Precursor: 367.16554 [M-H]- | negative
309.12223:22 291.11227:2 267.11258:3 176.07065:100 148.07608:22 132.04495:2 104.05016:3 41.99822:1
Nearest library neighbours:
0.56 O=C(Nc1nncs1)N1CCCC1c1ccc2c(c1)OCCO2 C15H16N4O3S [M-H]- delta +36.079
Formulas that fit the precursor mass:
C18H28ClF3O2 (-0.5 ppm), C21H24N2O4 (-2.1 ppm), C20H27F2O2P (+3.1 ppm), C16H27F3N2O2S (-4.7 ppm); 33 CHNOPSFCl formulas within 5 ppm
Which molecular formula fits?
C21H24N2O4
Which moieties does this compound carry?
amide; benzene ring
Annotated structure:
CC1(C)OC(C(=O)NCc2ccccc2)C(C(=O)NCc2ccccc2)O1
MS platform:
Orbitrap ID-X, MSn scans merged into one pseudo-MS2
Energy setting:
NCE 15/20/40/60 merged
